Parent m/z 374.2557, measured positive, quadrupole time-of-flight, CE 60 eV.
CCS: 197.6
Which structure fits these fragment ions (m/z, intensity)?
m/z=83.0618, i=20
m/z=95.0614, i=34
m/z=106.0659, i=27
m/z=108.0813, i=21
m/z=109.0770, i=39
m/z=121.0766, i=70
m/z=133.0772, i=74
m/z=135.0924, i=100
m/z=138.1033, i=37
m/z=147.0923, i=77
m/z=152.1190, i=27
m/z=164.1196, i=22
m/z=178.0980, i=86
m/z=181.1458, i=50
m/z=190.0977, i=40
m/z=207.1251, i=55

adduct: [M+H]+
neutral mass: 373.2478
precursor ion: C20H32N5O2+
fragments: 178.0980 C9H12N3O+; 147.0923 C9H11N2+; 135.0924 C8H11N2+
formula: C20H31N5O2
rdbe: 8
groups: amide, urea, pyrrolidine, imidazole
smiles: CN(C(=O)N1CC(CNC(=O)C2CC2)C(c2cncn2C)C1)C1CCCC1
